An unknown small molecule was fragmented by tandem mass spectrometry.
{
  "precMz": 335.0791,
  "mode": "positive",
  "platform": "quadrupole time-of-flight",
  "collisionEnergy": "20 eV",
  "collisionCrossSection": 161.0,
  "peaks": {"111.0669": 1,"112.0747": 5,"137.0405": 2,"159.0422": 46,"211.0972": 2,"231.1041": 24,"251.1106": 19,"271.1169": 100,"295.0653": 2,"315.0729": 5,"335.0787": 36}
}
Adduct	[M+H]+
Neutral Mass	334.0711
Precursor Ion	C12H14F3N4O2S+
Fragments	315.0729 C12H13F2N4O2S+, 159.0422 C8H6F3+
Neutral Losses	FH (hydrogen fluoride) to 315.0729
Formula	C12H13F3N4O2S
Rdbe	7
Groups	sulfonamide, benzene ring, trifluoromethyl
Smiles	Cc1nc(NS(=O)(=O)Cc2ccccc2C(F)(F)F)n(C)n1
